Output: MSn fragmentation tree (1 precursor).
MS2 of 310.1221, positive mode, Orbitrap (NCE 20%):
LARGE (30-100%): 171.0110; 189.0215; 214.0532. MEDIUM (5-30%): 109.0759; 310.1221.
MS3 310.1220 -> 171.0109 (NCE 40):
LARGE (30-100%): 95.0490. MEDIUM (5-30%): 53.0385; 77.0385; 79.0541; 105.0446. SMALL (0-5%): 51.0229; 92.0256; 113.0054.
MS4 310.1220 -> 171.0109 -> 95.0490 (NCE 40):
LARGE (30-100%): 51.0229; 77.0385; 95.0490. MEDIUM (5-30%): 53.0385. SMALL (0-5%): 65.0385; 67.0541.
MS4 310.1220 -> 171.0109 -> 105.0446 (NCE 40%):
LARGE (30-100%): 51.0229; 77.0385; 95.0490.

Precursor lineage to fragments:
C14H20N3O3S+ -(C7H13N3)-> C7H7O3S+ -(CO2S)-> C6H7O+
Question: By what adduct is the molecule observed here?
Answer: [M+H]+
Question: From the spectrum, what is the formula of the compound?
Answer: C14H19N3O3S
Question: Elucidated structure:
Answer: COc1ccccc1S(=O)(=O)N(C)Cc1cnn(C)c1C
